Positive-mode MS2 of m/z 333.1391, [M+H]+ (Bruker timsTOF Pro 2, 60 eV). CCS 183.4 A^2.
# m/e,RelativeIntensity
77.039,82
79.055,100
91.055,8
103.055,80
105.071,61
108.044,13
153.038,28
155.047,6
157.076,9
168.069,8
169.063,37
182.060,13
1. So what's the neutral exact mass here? 332.1307
2. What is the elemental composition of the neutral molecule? C16H20N4O2S
3. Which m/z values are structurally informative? 91.055 = benzyl/tropylium; 77.039 = phenyl
4. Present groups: nitrile, sulfonamide, benzene ring, pyrazole
5. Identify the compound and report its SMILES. CC(C)(C)n1cc(C#N)c(NS(=O)(=O)c2ccc(CC)cc2)n1
